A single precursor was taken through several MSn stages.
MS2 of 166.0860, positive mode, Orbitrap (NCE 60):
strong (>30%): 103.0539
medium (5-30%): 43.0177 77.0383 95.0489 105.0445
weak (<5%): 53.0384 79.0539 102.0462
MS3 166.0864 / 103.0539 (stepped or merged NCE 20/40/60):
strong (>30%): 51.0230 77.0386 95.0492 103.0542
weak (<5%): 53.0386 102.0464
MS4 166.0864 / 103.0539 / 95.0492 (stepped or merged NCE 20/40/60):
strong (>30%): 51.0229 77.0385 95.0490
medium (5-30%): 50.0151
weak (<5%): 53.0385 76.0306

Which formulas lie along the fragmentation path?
C9H12NO2+, minus CH5NO2 gives C8H7+
Adduct: [M+H]+. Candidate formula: C9H11NO2. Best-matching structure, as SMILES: CC(N)(C(=O)O)c1ccccc1.
